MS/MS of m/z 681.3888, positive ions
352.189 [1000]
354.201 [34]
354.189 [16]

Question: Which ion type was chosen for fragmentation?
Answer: [2M+Na]+
Question: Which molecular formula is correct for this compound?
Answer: C20H27NO3
Question: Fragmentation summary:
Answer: 352.189 C20H27NNaO3+
Question: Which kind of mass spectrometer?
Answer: Bruker timsTOF Pro 2
Question: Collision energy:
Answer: 40 eV
Question: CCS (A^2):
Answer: 273.4
